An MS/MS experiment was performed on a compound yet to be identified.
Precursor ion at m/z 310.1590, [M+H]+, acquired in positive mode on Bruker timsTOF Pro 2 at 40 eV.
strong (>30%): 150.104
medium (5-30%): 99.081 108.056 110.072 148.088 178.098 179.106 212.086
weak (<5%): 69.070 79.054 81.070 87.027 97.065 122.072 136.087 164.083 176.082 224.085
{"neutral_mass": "309.1511", "fragments": "212.086 C9H14N3OS+; 178.098 C9H12N3O+; 150.104 C8H12N3+", "formula": "C15H23N3O2S", "groups": "lactam; thioether; pyrazole", "smiles": "c1nn(C)cc1N1CCCC(SCC2CCOCC2)C1=O"}
